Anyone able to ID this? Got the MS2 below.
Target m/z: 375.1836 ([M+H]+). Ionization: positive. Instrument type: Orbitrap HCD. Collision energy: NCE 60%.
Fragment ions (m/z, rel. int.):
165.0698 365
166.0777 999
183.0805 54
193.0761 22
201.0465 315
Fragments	201.0465 C13H10Cl+; 166.0777 C13H10+; 165.0698 C13H9+
Formula	C21H27ClN2O2
Rdbe	9
Class	Benzenoids > Benzene and substituted derivatives > Diphenylmethanes
Groups	alcohol, tertiary amine, benzene ring, piperazine, aryl chloride
Smiles	OCCOCCN1CCN(C(c2ccccc2)c2ccc(Cl)cc2)CC1
Name	hydroxyzine
